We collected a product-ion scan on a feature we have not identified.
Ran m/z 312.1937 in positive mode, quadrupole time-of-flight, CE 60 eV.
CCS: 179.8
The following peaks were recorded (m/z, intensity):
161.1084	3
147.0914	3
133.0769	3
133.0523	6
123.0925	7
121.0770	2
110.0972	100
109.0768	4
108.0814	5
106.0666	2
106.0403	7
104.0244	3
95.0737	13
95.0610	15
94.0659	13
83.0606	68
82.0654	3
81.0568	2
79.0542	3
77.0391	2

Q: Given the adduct [M+H]+, what is the neutral mass? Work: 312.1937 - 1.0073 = 311.1864 Da.
Searched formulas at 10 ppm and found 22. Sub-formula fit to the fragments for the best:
C13H22FN7O -1.8 ppm, 98%
C16H21N7 +1.9 ppm, 97%
C15H26ClN5 -4.0 ppm, 95%
C15H25N3O4 +6.2 ppm, 95%
C13H25N7S -9.0 ppm, 97%
Candidate C16H21N7 preferred (+1.9 ppm, RDBE 10); candidates such as C13H22FN7O achieve the same coverage only with more heteroatom kinds.
Peak-by-peak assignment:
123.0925 C7H11N2+, loss of C9H11N5
110.0972 C7H12N+, loss of C9H10N6
106.0403 C5H4N3+, loss of C11H18N4
95.0737 C6H9N+, loss of C10H13N6
95.0610 C5H7N2+, loss of C11H15N5
94.0659 C6H8N+, loss of C10H14N6
83.0606 C4H7N2+, loss of C12H15N5
Candidate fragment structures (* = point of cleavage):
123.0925 *NCC1CCCN(C)C1*
110.0972 *CC1CCCN(C)C1*
106.0403 *c1cnc(C#N)cn1
95.0737 *C1CCCN(C)C1*
The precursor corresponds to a C16H21N7 species with structure C(Nc1cnc(C#N)cn1)C1CCCN(C)C1c1cncn1C.
